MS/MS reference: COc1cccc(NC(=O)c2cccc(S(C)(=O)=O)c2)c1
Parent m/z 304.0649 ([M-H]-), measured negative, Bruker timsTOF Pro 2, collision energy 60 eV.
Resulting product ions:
63.963 / 53 (O2S-)
78.987 / 100 (CH3O2S-)
92.028 / 9 (C6H4O-)
134.025 / 39 (C7H4NO2-)
209.048 / 4 (C13H7NO2-)
CCS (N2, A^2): 174.8
